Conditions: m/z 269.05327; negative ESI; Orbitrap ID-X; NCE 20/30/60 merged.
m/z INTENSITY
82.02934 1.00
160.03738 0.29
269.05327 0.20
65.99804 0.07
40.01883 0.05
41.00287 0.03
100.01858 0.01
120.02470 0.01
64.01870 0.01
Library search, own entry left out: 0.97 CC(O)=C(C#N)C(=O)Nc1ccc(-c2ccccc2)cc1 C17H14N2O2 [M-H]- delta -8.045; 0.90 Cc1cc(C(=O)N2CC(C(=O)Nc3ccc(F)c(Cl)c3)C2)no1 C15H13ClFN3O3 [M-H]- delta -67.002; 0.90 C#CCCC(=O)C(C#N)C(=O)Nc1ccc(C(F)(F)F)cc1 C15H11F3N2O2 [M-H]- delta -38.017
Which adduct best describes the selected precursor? [M-H]-
Formula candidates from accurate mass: C10H20ClO2PS (-1.7 ppm), C7H12F2N4O3S (+2.7 ppm), C9H18O5S2 (+3.6 ppm), C12H9F3N2O2 (-3.9 ppm), C7H15N2O7P (-4.2 ppm); 17 CHNOPSFCl formulas within 5 ppm
Neutral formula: C12H9F3N2O2
What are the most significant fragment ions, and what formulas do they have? 160.03738 C7H5F3N-; 82.02934 C4H4NO-; 65.99804 C3NO-; 40.01883 C2H2N-
Connectivity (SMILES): Cc1oncc1C(=O)Nc1ccc(C(F)(F)F)cc1
Title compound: leflunomide
